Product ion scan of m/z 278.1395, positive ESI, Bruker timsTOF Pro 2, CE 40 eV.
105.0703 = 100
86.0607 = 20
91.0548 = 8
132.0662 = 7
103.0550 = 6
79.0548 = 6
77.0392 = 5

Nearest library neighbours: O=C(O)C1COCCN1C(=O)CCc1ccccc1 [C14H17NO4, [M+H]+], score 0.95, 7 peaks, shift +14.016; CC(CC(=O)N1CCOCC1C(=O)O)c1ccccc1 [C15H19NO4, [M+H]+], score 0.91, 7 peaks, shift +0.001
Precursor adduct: [M+H]+
Molecular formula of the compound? C15H19NO4
Annotate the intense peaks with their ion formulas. 132.0662 C5H10NO3+, 105.0703 C8H9+, 103.0550 C8H7+, 91.0548 C7H7+, 86.0607 C4H8NO+, 79.0548 C6H7+, 77.0392 C6H5+
Candidate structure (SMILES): CC(CC(=O)N1CCOC(C(=O)O)C1)c1ccccc1
